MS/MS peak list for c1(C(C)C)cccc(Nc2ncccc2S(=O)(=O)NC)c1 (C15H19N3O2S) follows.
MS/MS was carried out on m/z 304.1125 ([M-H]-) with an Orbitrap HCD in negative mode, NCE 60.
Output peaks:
63.962 [36] <O2S->, 64.970 [100] <HO2S->, 91.029 [12] <C5H3N2->, 93.045 [7] <C5H5N2->, 93.996 [26] <CH4NO2S->, 108.032 [16], 134.096 [12] <C9H12N->, 193.076 [16] <C13H9N2->, 194.083 [8] <C13H10N2->, 195.091 [53] <C13H11N2->, 196.099 [10] <C13H12N2->, 209.107 [49] <C14H13N2->, 211.086 [7], 211.122 [75] <C14H15N2->, 224.118 [36], 225.125 [5]
